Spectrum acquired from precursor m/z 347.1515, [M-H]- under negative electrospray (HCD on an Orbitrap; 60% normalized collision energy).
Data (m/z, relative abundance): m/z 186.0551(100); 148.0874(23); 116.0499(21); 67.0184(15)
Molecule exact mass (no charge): 348.1586. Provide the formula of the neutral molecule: C20H20N4O2. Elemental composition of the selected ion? C20H19N4O2-. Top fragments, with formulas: 148.0874 C8H10N3-; 116.0499 C8H6N-; 67.0184 C4H3O-. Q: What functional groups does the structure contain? imide; benzene ring; pyrrolidine; pyrimidine. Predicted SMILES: Cc1cc(N2CC3C(=O)N(c4ccccc4)C(=O)C3C2)nc(C2CC2)n1.
